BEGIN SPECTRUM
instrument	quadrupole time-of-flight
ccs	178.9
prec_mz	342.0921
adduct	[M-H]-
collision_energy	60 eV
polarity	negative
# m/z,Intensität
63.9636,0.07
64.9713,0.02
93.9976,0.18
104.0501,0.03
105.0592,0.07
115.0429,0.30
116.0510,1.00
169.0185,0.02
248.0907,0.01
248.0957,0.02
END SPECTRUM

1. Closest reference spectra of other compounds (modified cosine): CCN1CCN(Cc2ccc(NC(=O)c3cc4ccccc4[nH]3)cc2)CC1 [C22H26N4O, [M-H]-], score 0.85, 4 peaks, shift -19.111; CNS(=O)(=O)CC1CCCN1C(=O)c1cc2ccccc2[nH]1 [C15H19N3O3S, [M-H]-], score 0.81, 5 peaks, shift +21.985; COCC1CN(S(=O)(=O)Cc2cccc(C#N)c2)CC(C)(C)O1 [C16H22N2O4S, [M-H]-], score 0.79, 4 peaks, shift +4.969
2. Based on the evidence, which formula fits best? C17H17N3O3S
3. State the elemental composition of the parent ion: C17H16N3O3S-
4. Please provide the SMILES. CNS(=O)(=O)c1cc(NC(=O)c2ccc3[nH]ccc3c2)ccc1C
